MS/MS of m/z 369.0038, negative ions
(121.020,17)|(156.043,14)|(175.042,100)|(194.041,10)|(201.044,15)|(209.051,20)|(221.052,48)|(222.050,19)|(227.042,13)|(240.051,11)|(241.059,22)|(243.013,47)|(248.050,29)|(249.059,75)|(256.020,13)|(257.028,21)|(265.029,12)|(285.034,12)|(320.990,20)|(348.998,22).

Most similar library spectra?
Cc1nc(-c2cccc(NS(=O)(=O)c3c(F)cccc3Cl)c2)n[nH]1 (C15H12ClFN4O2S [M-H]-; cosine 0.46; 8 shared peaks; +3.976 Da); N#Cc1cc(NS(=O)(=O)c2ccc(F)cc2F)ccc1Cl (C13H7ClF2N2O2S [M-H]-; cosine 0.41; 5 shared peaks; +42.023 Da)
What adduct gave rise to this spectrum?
[M-H]-
Formula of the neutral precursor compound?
C14H9ClF2N4O2S
Ion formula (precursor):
C14H8ClF2N4O2S-
For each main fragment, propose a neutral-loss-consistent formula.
348.998 C14H7ClFN4O2S-, 175.042 C8H4FN4-
Propose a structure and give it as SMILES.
c1(-c2nc[nH]n2)ccc(F)c(NS(=O)(=O)c2c(F)cccc2Cl)c1
Which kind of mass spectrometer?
Bruker timsTOF Pro 2
Energy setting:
40 eV
CCS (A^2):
171.0
